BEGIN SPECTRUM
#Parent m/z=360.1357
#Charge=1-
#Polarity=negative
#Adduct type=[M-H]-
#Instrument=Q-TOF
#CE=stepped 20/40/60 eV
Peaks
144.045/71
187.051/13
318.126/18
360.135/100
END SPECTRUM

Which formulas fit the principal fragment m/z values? 318.126 C19H16N3O2-; 187.051 C10H7N2O2-; 144.045 C9H6NO-
Propose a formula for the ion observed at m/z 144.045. C9H6NO-
Empirical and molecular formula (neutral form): C21H19N3O3
How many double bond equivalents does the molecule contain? 14
Candidate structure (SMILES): CC(=O)N1CCC(NC(=O)c2c[nH]c(=O)c3ccccc23)c2ccccc21
